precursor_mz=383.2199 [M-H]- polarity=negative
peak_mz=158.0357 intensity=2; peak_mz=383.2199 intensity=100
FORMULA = C20H28N6O2
GROUPS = urea; benzene ring; pyrrolidine
SMILES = CN(C)c1ncn(-c2cccc(NC(=O)N3CCC(C4CCOCC4)C3)c2)n1
INSTRUMENT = Orbitrap ID-X
COLLISION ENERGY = NCE 20
